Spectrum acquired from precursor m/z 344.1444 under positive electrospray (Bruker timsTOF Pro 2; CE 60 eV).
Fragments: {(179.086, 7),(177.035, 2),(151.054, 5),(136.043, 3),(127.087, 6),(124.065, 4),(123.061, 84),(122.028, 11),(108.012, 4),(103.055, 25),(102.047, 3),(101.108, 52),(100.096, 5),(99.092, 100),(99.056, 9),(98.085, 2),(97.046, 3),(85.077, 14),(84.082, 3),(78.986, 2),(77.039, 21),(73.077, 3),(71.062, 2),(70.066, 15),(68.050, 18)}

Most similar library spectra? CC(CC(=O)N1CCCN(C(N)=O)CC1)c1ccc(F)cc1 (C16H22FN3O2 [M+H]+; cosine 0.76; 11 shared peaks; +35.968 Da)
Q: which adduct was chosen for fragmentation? [M+H]+
Provide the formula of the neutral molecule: C15H22FN3O3S
Top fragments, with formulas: 123.061 C8H8F+, 103.055 C8H7+, 101.108 C5H13N2+, 99.092 C5H11N2+, 68.050 C4H6N+
Substructures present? sulfonamide, urea, benzene ring, aryl fluoride
Structure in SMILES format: Cc1ccc(CNC(=O)N2CCCN(S(C)(=O)=O)CC2)cc1F
What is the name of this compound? N-[(3-fluoro-4-methylphenyl)methyl]-4-methanesulfonyl-1,4-diazepane-1-carboxamide
